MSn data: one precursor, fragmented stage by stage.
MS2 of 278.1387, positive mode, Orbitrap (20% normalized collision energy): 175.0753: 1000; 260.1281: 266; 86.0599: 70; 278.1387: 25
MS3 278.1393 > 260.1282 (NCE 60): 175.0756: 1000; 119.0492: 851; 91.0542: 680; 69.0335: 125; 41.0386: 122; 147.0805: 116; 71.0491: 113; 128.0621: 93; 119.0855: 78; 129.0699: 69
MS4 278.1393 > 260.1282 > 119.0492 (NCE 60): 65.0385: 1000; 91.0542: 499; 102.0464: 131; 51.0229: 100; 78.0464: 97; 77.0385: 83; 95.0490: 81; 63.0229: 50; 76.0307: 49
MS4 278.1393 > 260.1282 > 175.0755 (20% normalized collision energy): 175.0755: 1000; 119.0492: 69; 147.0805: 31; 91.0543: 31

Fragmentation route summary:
C15H20NO4+ -(H2O)-> C15H18NO3+ -(C7H11NO2)-> C8H7O+
C15H20NO4+ -(H2O)-> C15H18NO3+ -(C4H7NO)-> C11H11O2+
adduct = [M+H]+
formula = C15H19NO4
smiles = CC(CNC(=O)c1cccc(C2CCOC2)c1)C(=O)O
